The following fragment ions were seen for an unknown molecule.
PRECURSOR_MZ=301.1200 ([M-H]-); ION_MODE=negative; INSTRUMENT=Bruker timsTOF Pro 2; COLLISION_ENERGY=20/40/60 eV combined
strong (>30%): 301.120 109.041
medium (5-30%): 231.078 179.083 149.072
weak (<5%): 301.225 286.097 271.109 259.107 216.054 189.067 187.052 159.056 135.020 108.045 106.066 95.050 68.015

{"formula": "C16H18N2O4", "smiles": "Cc1cc(C(=O)Nc2ccnc(OC3CCOC3)c2)c(C)o1"}
